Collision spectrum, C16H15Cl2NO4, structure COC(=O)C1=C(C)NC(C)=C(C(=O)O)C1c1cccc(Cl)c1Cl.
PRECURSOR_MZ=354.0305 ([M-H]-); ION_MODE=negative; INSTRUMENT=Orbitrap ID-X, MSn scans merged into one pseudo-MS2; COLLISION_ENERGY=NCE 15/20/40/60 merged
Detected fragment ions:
Product m/z | INTENSITY | annotation
79.019 | 2 | C5H3O-
105.058 | 42 | C7H7N-
106.066 | 14 | C7H8N-
149.048 | 36 | C8H7NO2-
150.056 | 47 | C8H8NO2-
164.071 | 100 | C9H10NO2-
208.061 | 39 | C10H10NO4-
